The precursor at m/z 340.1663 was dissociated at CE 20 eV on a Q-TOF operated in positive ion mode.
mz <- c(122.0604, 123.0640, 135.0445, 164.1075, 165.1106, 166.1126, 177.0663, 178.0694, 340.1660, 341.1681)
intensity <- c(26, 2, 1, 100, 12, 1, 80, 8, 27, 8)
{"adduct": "[M+H]+", "formula": "C19H21N3O3", "fragments": "177.0663 C9H9N2O2+, 164.1075 C10H14NO+, 122.0604 C7H8NO+", "groups": "methoxy; aniline nitrogen; benzene ring", "smiles": "COc1ccccc1-c1nnc(CNc2ccccc2OC(C)C)o1"}
